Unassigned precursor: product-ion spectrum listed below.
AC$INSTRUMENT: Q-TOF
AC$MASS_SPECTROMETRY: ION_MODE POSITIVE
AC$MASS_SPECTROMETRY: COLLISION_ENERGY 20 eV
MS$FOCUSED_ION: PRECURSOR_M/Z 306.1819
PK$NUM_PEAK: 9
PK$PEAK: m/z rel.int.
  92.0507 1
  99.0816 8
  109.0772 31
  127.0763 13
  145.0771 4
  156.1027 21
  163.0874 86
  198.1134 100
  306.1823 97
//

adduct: [M+H]+
formula: C16H23N3O3
smiles: c1cc(C)nc(NC(=O)CCNC(=O)C2(COC)CCC2)c1
